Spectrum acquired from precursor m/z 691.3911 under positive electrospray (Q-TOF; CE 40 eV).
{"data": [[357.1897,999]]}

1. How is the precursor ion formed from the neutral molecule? [2M+Na]+
2. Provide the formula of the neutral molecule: C17H26N4O3
